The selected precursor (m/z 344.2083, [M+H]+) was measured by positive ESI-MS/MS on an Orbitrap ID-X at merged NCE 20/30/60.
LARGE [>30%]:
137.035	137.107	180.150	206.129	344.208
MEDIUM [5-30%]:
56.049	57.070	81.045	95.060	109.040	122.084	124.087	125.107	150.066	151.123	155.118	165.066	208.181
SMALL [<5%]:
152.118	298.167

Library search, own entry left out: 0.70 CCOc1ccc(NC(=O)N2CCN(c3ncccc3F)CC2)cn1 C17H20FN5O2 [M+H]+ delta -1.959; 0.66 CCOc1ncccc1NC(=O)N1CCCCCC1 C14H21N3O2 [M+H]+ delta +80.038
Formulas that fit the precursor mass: C18H25N5O2 (+0.6 ppm), C10H29N7O4S (+2.5 ppm), C13H25F4N5O (+4.4 ppm), C17H30ClN3O2 (-4.8 ppm); 15 CHNOPSFCl formulas within 5 ppm
Chemical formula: C18H25N5O2
Please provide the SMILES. CCOc1ncccc1NC(=O)N1CCn2nc(C(C)(C)C)cc2C1
